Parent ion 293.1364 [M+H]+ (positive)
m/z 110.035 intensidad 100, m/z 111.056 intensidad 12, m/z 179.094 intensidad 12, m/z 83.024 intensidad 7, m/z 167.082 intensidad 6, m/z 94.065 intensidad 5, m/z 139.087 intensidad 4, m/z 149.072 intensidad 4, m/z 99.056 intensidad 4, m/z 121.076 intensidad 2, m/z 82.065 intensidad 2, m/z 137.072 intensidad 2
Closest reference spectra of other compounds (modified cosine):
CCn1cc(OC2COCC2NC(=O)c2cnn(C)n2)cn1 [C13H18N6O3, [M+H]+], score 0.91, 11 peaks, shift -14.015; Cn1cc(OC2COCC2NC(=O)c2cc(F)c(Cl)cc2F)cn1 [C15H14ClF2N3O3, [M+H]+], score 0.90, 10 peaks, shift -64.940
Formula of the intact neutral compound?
C12H16N6O3
What's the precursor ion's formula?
C12H17N6O3+
RDBE:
8
Functional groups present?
amide; pyrazole
Please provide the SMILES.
c1c(OC2COCC2NC(=O)c2cnn(C)n2)cnn1C
Instrument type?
Bruker timsTOF Pro 2
Which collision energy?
40 eV
CCS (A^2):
168.4
